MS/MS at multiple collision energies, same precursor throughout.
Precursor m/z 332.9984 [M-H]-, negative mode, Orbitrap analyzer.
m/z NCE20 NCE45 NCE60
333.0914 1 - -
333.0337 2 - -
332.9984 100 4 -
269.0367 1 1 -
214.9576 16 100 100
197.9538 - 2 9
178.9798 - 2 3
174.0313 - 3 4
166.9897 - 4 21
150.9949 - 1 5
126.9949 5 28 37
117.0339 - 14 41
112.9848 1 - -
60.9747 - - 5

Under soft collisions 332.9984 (C16H10ClO4S-) leads; under hard collisions 214.9576 (C8H4ClO3S-) leads.
1. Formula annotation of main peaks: 214.9576 C8H4ClO3S-; 117.0339 C8H5O-
2. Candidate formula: C16H11ClO4S
3. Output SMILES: O=C(CS(=O)(=O)c1ccc(Cl)cc1)c1cc2ccccc2o1
